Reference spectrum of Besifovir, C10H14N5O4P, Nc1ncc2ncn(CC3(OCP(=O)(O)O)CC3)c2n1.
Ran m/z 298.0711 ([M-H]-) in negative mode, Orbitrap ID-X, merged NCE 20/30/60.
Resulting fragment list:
S (above 30% of base peak) at m/z 134.0469,163.0163,298.0700.
M (5-30%) at m/z 62.9637,78.9585,107.0358,110.9849.
W (below 5%) at m/z 80.9743.
